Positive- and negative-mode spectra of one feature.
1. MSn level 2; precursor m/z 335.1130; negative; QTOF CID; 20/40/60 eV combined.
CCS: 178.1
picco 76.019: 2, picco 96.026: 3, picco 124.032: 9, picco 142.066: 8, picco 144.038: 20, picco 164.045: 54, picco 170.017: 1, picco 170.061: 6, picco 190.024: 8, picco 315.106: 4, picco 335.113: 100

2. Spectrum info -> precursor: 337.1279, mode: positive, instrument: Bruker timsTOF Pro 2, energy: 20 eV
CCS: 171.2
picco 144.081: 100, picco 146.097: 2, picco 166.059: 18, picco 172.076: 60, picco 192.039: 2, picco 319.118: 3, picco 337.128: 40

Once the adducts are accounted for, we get 336.1203 from 335.1130 as [M-H]-; 336.1206 from 337.1279 as [M+H]+.
Question: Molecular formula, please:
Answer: C16H15F3N4O
Question: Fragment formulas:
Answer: from the [M-H]- precursor, 190.024 C6H3F3N3O-, 164.045 C5H5F3N3-, 144.038 C5H4F2N3-, 142.066 C10H8N-, 124.032 C5H3FN3-
Question: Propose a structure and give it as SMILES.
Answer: Cc1cccc2[nH]cc(CC(=O)Nc3[nH]nc(C(F)(F)F)c3C)c12
Question: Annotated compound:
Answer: 2-(4-methyl-1H-indol-3-yl)-N-[4-methyl-3-(trifluoromethyl)-1H-pyrazol-5-yl]acetamide
